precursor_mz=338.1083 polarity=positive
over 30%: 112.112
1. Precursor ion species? [M+H]+
2. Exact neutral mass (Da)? 337.1016
3. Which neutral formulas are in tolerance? C16H20ClN3OS (-1.6 ppm), C12H18F2N3O4P (+2.1 ppm), C11H14F3N5O4 (+3.7 ppm), C13H21ClFN3O2S (-5.0 ppm); 37 CHNOPSFCl formulas within 5 ppm
4. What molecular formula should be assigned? C16H20ClN3OS
5. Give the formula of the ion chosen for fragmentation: C16H21ClN3OS+
6. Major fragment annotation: 112.112 C7H14N+
7. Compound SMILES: CC1CCN(Cc2nnc(SCc3ccc(Cl)cc3)o2)CC1
8. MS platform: Orbitrap ID-X
9. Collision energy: 30% (normalized)
